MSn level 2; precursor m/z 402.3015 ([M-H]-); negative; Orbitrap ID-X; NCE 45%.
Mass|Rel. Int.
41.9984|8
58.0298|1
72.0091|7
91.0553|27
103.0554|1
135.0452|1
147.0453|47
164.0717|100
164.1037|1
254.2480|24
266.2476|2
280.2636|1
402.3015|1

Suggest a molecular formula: C25H41NO3. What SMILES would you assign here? CC(C)CCCCCCCCCCCCC(=O)NC(Cc1ccccc1)C(=O)O.
